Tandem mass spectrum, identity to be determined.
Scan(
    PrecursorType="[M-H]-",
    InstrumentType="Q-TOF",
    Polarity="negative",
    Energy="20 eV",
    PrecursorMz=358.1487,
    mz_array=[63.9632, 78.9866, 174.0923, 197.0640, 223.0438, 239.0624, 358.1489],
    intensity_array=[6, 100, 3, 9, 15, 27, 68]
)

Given [M-H]-, one obtains M = 358.1487 + 1.0073 = 359.1560 Da.
For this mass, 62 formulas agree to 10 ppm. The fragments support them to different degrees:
C20H25NO3S +1.3 ppm, 100%
C17H26FNO4S -1.9 ppm, 100%
C15H25F4NO2S +4.9 ppm, 98%
Tie-break: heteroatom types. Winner C20H25NO3S (+1.3 ppm, RDBE 9); runner-up C17H26FNO4S needs more element kinds.
Fragments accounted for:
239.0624 C11H13NO3S-, loss of C9H11
223.0438 C11H11O3S-, loss of C9H13N
197.0640 C10H13O2S-, loss of C10H11NO
78.9866 CH3O2S-, loss of C19H21NO
63.9632 O2S-, loss of C20H24NO
Formula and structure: C20H25NO3S; Cc1ccc(C)c(CS(=O)(=O)CC(=O)Nc2cccc(C(C)C)c2)c1
